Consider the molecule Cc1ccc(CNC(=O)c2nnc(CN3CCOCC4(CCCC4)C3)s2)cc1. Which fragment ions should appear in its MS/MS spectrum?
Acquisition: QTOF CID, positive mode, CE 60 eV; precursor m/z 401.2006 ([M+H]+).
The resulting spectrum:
ProductMz	Abund	ion
72.0813	22	C4H10N+
79.0547	5	C6H7+
81.0704	16	C6H9+
86.0604	20	C4H8NO+
88.0762	7	C4H10NO+
95.0861	15	C7H11+
99.0682	10
100.0762	18	C5H10NO+
123.1049	4	C8H13N+
138.1285	5	C9H16N+
168.1393	100	C10H18NO+
Collision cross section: 208.8
